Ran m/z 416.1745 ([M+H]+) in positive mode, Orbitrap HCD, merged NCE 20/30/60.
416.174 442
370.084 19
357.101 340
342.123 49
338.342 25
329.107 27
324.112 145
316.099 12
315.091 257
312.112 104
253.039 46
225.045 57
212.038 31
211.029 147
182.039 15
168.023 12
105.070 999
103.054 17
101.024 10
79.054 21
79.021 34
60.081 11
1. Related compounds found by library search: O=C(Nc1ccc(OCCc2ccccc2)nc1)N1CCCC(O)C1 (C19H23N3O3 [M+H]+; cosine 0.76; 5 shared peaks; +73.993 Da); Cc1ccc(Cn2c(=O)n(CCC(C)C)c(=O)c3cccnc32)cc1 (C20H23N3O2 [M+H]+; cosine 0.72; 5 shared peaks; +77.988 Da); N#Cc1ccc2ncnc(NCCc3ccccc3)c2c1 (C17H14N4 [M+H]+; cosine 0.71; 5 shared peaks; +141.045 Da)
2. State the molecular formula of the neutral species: C20H25N5O3S
3. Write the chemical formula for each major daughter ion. 357.101 C17H17N4O3S+; 315.091 C15H15N4O2S+; 105.070 C8H9+
4. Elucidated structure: CCCNC(=O)CSc1nc2c(c(=O)n(Cc3ccc(C)cc3)c(=O)n2C)n1C
